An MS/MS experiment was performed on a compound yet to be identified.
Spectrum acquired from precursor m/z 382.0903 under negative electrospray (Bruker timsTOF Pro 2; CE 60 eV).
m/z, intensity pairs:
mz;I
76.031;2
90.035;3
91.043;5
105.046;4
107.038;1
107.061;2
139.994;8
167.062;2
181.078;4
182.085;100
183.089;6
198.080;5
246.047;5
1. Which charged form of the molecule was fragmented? [M-H]-
2. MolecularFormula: C16H21N3O4S2
3. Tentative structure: c1(S(=O)(=O)N(CC)CC)ccc(S(=O)(=O)Nc2ncccc2C)cc1
